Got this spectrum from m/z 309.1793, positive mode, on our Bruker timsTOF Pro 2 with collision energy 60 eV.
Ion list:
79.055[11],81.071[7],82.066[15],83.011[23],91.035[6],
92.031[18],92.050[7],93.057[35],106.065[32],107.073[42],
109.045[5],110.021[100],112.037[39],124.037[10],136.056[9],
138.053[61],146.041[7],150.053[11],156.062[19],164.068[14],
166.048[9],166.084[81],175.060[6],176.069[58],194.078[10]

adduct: [M+H]+
formula: C14H23F3N2O2
name: N-[(2-methyloxolan-2-yl)methyl]-1-(2,2,2-trifluoroethyl)piperidine-4-carboxamide
smiles: C1CC(C(=O)NCC2(C)CCCO2)CCN1CC(F)(F)F
